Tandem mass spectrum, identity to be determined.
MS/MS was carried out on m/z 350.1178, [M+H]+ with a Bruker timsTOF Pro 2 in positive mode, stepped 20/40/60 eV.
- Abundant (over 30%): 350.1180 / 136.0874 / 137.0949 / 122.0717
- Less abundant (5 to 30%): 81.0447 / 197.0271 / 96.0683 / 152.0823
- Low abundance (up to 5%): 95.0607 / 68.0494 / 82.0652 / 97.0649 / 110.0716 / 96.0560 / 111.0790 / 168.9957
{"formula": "C16H19N3O4S", "groups": "benzene ring", "smiles": "Cn1c(CS(=O)(=O)c2ccc3c(c2)OCCCO3)nnc1C1CC1"}
